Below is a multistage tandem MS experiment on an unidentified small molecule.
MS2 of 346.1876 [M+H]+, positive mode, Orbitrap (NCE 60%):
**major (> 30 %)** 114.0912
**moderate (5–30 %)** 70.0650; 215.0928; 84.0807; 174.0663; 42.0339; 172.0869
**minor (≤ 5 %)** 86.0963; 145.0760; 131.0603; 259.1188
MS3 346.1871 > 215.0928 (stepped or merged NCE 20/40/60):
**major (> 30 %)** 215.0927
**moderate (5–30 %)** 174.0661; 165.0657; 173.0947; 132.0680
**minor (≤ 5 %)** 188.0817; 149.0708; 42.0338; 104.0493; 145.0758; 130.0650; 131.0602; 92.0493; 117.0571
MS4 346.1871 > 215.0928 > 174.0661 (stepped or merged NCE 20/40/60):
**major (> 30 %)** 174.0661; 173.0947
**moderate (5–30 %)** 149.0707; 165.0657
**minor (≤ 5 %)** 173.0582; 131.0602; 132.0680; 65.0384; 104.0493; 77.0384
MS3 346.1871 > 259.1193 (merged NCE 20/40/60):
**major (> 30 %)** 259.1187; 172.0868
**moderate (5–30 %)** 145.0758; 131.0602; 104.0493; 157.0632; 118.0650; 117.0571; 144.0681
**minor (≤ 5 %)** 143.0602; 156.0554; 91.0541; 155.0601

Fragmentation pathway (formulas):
C17H24N5O3+ -(C6H13NO2)-> C11H11N4O+ -(C2H3N)-> C9H8N3O+
C17H24N5O3+ -(C4H9NO)-> C13H15N4O2+
{"formula": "C17H23N5O3", "smiles": "Cn1cc(-c2cc(CNC(=O)OCCN3CCOCC3)ccn2)cn1", "name": "2-(morpholin-4-yl)ethyl N-{[2-(1-methyl-1H-pyrazol-4-yl)pyridin-4-yl]methyl}carbamate"}
